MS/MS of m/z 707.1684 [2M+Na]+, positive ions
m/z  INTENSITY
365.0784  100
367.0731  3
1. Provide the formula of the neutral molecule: C17H15ClN4O2
2. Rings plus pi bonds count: 12
3. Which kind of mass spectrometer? Bruker timsTOF Pro 2
4. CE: 40 eV
5. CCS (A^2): 258.9
